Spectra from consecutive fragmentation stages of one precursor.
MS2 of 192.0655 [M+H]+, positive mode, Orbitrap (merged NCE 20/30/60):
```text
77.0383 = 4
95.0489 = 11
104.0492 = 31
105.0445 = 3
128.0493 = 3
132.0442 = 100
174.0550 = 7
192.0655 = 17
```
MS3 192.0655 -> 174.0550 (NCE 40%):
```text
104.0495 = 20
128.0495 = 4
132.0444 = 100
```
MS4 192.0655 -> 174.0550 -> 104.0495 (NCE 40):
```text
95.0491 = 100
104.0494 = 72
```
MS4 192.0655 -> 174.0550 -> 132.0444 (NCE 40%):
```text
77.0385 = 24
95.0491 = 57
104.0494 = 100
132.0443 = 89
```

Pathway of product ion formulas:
C10H10NO3+ -(H2O)-> C10H8NO2+ -(C3H2O2)-> C7H6N+
C10H10NO3+ -(H2O)-> C10H8NO2+ -(C2H2O)-> C8H6NO+
{"formula": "C10H9NO3", "smiles": "O=C(O)CC1NC(=O)c2ccccc21"}
